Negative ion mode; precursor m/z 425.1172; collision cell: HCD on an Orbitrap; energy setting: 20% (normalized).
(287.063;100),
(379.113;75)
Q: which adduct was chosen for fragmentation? [M+HCOO]-. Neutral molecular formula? C21H20N2O3S. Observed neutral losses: CH2O2 (formic acid from the adduct) to 379.113. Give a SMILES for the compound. COc1ccc(OCC(=O)Nc2ccc(SCc3cccnc3)cc2)cc1.
